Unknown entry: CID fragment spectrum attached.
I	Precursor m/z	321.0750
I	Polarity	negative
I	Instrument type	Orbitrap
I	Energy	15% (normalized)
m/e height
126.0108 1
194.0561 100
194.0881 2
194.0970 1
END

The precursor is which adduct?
[M-H]-
What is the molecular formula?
C14H15ClN4O3
Can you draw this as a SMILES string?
COCc1cc(=O)n(CC(=O)Nc2ccc(Cl)cc2)c(N)n1
What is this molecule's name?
2-[2-AMINO-4-(METHOXYMETHYL)-6-OXO-1,6-DIHYDROPYRIMIDIN-1-YL]-N-(4-CHLOROPHENYL)ACETAMIDE
